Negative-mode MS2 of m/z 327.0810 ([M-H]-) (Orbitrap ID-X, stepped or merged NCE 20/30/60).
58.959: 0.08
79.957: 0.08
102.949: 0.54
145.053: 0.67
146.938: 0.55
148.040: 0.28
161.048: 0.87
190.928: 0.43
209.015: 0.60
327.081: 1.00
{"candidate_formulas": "C17H16N2O3S (+0.3 ppm), C13H19ClF2O5 (-1.9 ppm), C12H17ClN6OS (+3.0 ppm); 38 CHNOPSFCl formulas within 5 ppm", "formula": "C17H16N2O3S", "smiles": "O=C1CCc2cc(S(=O)(=O)N3CCc4ccccc43)ccc2N1"}
